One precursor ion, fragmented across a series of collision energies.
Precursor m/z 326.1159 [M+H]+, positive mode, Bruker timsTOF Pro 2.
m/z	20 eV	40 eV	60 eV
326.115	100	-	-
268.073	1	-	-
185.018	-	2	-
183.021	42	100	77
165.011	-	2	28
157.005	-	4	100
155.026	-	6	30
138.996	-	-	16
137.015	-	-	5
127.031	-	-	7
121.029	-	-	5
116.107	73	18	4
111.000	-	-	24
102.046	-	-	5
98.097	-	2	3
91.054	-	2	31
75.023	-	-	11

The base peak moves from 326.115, C16H21ClNO4+, at the lowest energy to 157.005, C7H6ClO2+, at the highest.
formula: C16H20ClNO4
smiles: CC1CN(C(=O)Cc2cc(Cl)c3c(c2)OCCO3)C(C)CO1
name: 2-(8-chloro-2,3-dihydro-1,4-benzodioxin-6-yl)-1-(2,5-dimethylmorpholin-4-yl)ethan-1-one
